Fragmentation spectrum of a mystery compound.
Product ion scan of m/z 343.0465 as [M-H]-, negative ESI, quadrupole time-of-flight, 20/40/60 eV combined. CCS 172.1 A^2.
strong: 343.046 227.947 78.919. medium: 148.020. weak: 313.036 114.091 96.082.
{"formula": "C14H18BrFN2O2", "smiles": "c1cc(Br)c(CNC(=O)N2CCC(C)C2CO)cc1F", "name": "N-[(2-bromo-5-fluorophenyl)methyl]-2-(hydroxymethyl)-3-methylpyrrolidine-1-carboxamide"}
